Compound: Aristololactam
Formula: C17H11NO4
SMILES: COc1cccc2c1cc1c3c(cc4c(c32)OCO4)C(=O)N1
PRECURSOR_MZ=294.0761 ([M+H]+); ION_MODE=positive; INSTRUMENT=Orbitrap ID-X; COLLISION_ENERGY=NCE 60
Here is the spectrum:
(167.073,3)|(193.052,2)|(195.068,3)|(221.047,6)|(223.062,5)|(251.057,72)|(279.053,100)|(294.077,6)
